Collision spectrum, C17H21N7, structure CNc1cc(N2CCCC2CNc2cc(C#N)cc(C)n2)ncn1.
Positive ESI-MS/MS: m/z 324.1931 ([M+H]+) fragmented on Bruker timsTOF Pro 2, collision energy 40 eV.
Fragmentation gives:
81.0449;0.082 / 108.0562;0.023 / 137.0829;0.370 / 146.0714;0.034 / 149.0824;0.035
150.0893;0.054 / 163.0984;0.264 / 164.1179;0.021 / 172.0866;0.033 / 191.1296;1.000
200.1182;0.044 / 280.1562;0.029
Ion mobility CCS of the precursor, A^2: 172.1
